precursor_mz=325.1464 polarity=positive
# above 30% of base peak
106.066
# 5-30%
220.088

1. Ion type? [M+H]+
2. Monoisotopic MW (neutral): 324.1386
3. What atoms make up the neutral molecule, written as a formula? C18H17FN4O
4. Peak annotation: 220.088 C11H11FN3O+
5. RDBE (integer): 12
6. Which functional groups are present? amide; benzene ring; pyridine; pyrazole; aryl fluoride
7. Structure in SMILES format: Cc1ccc(C(=O)Nc2ccn(CCc3ccncc3)n2)cc1F
8. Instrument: Bruker timsTOF Pro 2
9. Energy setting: 20 eV
10. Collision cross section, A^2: 178.3
